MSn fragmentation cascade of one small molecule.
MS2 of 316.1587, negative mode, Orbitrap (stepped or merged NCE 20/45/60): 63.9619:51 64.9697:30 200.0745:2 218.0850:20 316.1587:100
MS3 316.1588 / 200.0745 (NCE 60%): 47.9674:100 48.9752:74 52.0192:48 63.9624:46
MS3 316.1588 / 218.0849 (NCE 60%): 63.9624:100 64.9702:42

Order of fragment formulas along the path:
C15H26NO4S-, minus C6H12O2 gives C9H14NO2S-
C15H26NO4S-, minus C6H10O gives C9H16NO3S-
adduct: [M-H]-
formula: C15H27NO4S
smiles: O1CCC2(CCCC2NS(=O)(=O)CCC2CCOC2)CC1
